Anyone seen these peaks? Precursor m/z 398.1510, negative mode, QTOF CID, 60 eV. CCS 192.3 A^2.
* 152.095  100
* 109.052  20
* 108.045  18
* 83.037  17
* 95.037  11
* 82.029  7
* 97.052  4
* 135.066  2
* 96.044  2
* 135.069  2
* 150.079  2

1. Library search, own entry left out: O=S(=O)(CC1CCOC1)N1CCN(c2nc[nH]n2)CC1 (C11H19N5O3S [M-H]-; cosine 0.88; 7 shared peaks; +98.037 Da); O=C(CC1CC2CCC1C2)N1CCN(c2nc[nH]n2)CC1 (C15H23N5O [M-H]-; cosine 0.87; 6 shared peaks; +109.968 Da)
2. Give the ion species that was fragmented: [M-H]-
3. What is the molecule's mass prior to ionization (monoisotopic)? 399.1574
4. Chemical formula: C19H22ClN7O
5. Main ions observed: 152.095 C6H10N5-; 109.052 C4H5N4-; 108.045 C6H6NO-; 97.052 C3H5N4-; 95.037 C3H3N4-; 83.037 C2H3N4-; 82.029 C4H4NO-
6. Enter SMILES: c1cc(-n2nc(C)c(CC(=O)N3CCN(c4nc[nH]n4)CC3)c2C)ccc1Cl
